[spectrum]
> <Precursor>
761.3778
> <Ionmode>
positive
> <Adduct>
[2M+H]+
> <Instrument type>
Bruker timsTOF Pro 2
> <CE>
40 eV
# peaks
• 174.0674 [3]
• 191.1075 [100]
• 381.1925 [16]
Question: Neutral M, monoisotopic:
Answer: 380.1848
Question: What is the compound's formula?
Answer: C21H24N4O3
Question: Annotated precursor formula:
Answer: C42H49N8O6+
Question: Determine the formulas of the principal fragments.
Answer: 381.1925 C21H25N4O3+, 191.1075 C12H15O2+
Question: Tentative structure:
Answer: CCOc1cc2c(cc1CNC(=O)c1ccc3c(c1)nnn3CC)OC(C)C2
Question: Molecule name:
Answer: N-[(5-ethoxy-2-methyl-2,3-dihydro-1-benzofuran-6-yl)methyl]-1-ethyl-1H-1,2,3-benzotriazole-5-carboxamide
